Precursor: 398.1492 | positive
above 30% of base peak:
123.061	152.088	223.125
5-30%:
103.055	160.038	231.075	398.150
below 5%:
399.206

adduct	[M+H]+
candidate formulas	C19H19F4N3O2 (+1.5 ppm), C9H20F5N9OS (-3.1 ppm), C13H19N9O6 (-9.8 ppm); 127 CHNOPSFCl formulas within 10 ppm
formula	C19H19F4N3O2
name	N-[2-(4-fluorophenyl)ethyl]-2-[methyl({[(2,3,4-trifluorophenyl)carbamoyl]methyl})amino]acetamide
smiles	CN(CC(=O)NCCc1ccc(F)cc1)CC(=O)Nc1ccc(F)c(F)c1F
instrument	Bruker timsTOF Pro 2
collision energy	stepped 20/40/60 eV
ccs	188.9
